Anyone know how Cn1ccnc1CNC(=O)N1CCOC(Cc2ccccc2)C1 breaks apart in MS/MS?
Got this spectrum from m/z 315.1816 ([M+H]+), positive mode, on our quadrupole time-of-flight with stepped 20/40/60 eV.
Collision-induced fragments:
138.0674/100,95.0611/66,178.1235/6,91.0550/4,315.1826/4,117.0708/3
CCS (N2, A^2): 177.7
